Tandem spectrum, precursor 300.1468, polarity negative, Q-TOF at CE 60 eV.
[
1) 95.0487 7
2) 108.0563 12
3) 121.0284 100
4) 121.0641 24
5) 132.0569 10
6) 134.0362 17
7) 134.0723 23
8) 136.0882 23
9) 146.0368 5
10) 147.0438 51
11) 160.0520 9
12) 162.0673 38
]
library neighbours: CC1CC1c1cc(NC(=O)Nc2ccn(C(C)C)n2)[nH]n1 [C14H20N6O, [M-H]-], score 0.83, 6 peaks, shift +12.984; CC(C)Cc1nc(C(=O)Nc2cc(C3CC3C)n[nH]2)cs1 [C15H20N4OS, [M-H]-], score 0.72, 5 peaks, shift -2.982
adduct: [M-H]-
candidate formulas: C15H19N5O2 (+0.7 ppm), C15H27NOS2 (+2.2 ppm), C13H18F3N5 (+8.8 ppm), C15H24FNO2S (+9.6 ppm); 23 CHNOPSFCl formulas within 10 ppm
formula: C15H19N5O2
precursor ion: C15H18N5O2-
groups: urea, pyrazole
smiles: Cc1noc(C2CC2)c1NC(=O)Nc1cc(C2CC2C)n[nH]1
